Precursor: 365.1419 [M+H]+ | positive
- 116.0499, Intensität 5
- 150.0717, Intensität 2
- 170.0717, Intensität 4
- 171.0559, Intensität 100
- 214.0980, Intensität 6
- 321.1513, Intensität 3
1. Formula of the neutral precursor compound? C20H17FN4O2
2. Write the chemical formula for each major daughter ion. 214.0980 C12H12N3O+, 170.0717 C10H8N3+, 116.0499 C8H6N+
3. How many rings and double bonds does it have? 14
4. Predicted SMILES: O=C(c1ccn(-c2ccccc2)n1)N1CCN(c2cccc(F)c2)C(=O)C1
5. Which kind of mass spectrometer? Bruker timsTOF Pro 2
6. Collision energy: 40 eV
7. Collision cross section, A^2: 190.2
